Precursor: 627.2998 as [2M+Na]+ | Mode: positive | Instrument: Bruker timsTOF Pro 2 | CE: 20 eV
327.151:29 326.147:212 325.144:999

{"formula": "C16H19FN4O"}
